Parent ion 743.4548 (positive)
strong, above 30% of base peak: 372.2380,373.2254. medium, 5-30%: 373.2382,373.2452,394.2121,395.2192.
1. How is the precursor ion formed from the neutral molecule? [2M+H]+
2. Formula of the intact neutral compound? C18H33N3O3S
3. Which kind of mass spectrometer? Bruker timsTOF Pro 2
4. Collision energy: 40 eV
5. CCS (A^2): 256.7
